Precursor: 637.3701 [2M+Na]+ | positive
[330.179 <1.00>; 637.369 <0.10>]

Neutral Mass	307.1896
Formula	C16H25N3O3
Instrument	Bruker timsTOF Pro 2
Collision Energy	20 eV
Ccs	261.9
